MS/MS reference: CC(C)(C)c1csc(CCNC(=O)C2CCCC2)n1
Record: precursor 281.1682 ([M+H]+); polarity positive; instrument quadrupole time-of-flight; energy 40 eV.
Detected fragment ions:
#M/Z	rel. int.
185.1107	26
170.0808	53
168.0844	999
156.0843	77
153.0608	140
152.0526	39
69.0699	45
